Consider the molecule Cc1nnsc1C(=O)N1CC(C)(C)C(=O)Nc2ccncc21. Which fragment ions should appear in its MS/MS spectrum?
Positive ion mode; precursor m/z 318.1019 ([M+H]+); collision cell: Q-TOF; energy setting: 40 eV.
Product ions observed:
strong (above 30% of base peak): 98.991, 136.051, 139.033, 148.051, 153.012, 190.098 | medium (5-30%): 120.056, 132.057, 134.072, 145.064, 146.036, 146.071, 159.079, 162.030, 174.104, 178.044, 186.103, 206.039, 214.098, 218.093
Collision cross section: 178.1
